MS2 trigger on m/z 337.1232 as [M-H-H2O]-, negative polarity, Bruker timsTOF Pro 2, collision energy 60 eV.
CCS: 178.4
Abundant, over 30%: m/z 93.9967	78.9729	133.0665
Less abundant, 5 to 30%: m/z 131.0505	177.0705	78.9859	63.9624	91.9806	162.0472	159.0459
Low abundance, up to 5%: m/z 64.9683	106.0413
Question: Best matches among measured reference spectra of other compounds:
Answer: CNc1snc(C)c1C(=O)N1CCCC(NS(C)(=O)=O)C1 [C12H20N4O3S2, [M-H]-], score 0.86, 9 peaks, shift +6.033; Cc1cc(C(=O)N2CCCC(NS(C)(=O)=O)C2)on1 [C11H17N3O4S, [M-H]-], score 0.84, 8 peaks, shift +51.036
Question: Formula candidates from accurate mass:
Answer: C16H24N2O5S (+1.3 ppm), C22H17FN4 (-7.5 ppm), C25H18F2 (+9.5 ppm); 79 CHNOPSFCl formulas within 10 ppm
Question: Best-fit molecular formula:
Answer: C16H24N2O5S
Question: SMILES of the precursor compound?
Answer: N1(S(=O)(=O)N(C)Cc2ccc(C(=O)OC)cc2)CC(C)OC(C)C1
Question: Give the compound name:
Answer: methyl 4-({[(2,6-dimethylmorpholin-4-yl)sulfonyl](methyl)amino}methyl)benzoate
